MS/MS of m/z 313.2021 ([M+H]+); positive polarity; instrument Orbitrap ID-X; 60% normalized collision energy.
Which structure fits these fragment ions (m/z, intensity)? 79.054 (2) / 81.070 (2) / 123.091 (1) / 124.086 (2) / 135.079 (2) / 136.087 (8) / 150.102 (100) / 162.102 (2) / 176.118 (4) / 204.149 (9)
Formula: C18H24N4O. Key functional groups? aniline nitrogen; pyridine; piperidine; pyrimidine. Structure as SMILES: c1nc(N2CCCC(COc3ccnc(C)c3)C2)ncc1CC.
